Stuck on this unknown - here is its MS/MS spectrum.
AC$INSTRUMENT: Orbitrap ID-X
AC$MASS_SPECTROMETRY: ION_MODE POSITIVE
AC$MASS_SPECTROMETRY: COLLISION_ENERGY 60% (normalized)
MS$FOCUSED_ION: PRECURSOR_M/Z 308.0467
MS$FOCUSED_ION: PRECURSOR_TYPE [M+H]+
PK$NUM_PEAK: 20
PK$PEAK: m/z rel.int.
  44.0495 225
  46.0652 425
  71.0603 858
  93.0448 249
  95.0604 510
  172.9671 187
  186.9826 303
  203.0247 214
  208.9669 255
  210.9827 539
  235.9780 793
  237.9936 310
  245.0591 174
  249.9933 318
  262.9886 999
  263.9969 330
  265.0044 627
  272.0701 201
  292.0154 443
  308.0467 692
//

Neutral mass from [M+H]+: 308.0467 - 1.0073 = 307.0394 Da.
The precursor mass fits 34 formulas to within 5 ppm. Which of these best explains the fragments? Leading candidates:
C10H14ClN3O4S +0.2 ppm, 97%
C9H14N3O5PS +0.8 ppm, 95%
C13H11Cl2N5 +0.9 ppm, 100%
C8H10FN5O5S +2.5 ppm, 93%
Tie-break: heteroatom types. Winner C13H11Cl2N5 (+0.9 ppm, RDBE 10); runner-up C10H14ClN3O4S needs more element kinds.
Key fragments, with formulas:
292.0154 C12H8Cl2N5+, loss of CH4
272.0701 C13H11ClN5+, loss of hydrogen chloride (ClH)
265.0044 C11H7Cl2N4+, loss of C2H5N
263.9969 C11H6Cl2N4+, loss of C2H6N
262.9886 C11H5Cl2N4+, loss of dimethylamine or ethylamine (C2H7N)
46.0652 C2H8N+, loss of C11H4Cl2N4
44.0495 C2H6N+, loss of C11H6Cl2N4
Best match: CN(C)c1ncnc2c1cnn2-c1ccc(Cl)c(Cl)c1 [C13H11Cl2N5]
